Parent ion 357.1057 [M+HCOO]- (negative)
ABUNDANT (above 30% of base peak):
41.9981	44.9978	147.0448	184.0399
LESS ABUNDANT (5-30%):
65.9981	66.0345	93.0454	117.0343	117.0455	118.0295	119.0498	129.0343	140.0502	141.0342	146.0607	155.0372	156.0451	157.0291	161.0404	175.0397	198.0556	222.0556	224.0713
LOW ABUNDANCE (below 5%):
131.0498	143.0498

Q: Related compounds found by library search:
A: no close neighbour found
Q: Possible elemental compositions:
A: C18H14F2N2O (+0.2 ppm), C10H16ClF3N6 (-0.7 ppm), C9H17FN4O7 (-2.0 ppm), C15H15F3N2O2 (-3.4 ppm); 25 CHNOPSFCl formulas within 5 ppm
Q: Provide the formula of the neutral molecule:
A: C15H15F3N2O2
Q: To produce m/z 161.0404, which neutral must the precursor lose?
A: C6H10F2N2O3
Q: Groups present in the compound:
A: amide, nitrile, benzene ring, trifluoromethyl
Q: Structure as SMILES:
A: N#CCCCNC(=O)C1Cc2ccccc2OC1C(F)(F)F
Q: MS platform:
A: Orbitrap ID-X
Q: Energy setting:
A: NCE 60%
